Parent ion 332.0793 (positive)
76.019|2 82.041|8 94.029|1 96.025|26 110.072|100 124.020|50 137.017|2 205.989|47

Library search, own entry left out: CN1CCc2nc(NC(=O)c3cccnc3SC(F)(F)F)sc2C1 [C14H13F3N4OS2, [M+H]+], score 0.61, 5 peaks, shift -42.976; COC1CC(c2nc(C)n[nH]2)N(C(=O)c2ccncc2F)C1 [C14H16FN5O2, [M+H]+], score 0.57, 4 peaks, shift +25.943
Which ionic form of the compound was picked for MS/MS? [M+H]+
From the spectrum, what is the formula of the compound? C12H12F3N5OS
What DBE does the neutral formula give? 8
Predicted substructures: amide; thioether; pyridine; trifluoromethyl
Assigned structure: O=C(NCCCc1nc[nH]n1)c1cccnc1SC(F)(F)F
MS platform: Bruker timsTOF Pro 2
CE: 40 eV
CCS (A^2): 169.7
